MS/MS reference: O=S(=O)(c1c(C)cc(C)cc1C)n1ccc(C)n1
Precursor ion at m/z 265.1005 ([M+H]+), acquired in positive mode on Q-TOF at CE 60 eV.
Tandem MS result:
big peaks [30-100%]:
91.0548, 77.0394, 104.0626
mid-size peaks [5-30%]:
103.0547, 115.0550, 117.0706, 119.0863, 79.0544
small peaks [0-5%]:
93.0704, 102.0472
CCS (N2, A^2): 155.6
